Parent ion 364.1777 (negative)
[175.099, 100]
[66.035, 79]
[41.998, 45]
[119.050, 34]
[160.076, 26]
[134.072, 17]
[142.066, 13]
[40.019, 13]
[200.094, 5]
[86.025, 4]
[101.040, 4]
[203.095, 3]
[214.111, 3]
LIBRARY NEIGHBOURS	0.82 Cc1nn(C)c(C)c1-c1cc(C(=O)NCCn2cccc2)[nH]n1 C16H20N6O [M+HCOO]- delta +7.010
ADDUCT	[M-H]-
FORMULA	C20H23N5O2
FRAGMENTS	175.099 C9H11N4-; 160.076 C8H8N4-; 142.066 C10H8N-; 134.072 C7H8N3-; 119.050 C8H7O-; 66.035 C4H4N-; 41.998 CNO-; 40.019 C2H2N-
SMILES	O=C(c1cc(-c2c(C)nn(C)c2C)n[nH]1)N1CCOC(c2ccccc2)C1
INSTRUMENT	Orbitrap ID-X
COLLISION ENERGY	NCE 60
